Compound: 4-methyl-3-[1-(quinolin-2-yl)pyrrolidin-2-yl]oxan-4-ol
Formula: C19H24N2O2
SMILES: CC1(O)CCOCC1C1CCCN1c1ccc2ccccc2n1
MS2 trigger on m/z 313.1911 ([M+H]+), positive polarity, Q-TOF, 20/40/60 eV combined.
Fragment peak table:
> 30 % | 197.108 [C13H13N2+]	313.192 [C19H25N2O2+]	128.050 [C9H6N+]
5–30 % | 157.076 [C10H9N2+]	295.181 [C19H23N2O+]	182.084 [C12H10N2+]
≤ 5 % | 169.077 [C11H9N2+]	180.081 [C13H10N+]	181.078 [C12H9N2+]	145.076 [C9H9N2+]	195.092 [C13H11N2+]	168.080 [C12H10N+]	79.054 [C6H7+]	77.038 [C6H5+]
